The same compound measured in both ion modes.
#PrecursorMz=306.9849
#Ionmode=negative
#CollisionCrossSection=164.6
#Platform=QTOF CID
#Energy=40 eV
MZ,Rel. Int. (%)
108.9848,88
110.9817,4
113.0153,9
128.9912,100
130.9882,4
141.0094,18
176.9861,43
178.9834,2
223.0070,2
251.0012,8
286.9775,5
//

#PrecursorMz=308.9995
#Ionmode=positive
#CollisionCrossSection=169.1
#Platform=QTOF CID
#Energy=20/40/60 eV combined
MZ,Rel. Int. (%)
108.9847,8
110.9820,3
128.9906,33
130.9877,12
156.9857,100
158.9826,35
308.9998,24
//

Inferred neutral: 307.9922 from 306.9849 as [M-H]-; 307.9922 from 308.9995 as [M+H]+
Q: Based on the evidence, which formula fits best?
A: C14H7Cl2FN2O
Q: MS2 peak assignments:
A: from the [M+H]+ precursor, 156.9857 C7H3ClFO+, 128.9906 C6H3ClF+
Q: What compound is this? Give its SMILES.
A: N#Cc1ccc(NC(=O)c2ccc(Cl)cc2F)cc1Cl
